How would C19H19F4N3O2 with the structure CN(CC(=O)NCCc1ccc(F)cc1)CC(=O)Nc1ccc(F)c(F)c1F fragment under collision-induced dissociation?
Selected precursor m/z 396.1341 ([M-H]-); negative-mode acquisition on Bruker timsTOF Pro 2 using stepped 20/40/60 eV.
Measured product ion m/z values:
86.0040 (0.04)
106.0100 (0.07)
146.0226 (1.00)
154.0114 (0.02)
249.1046 (0.18)
376.1282 (0.03)
396.1329 (0.02)
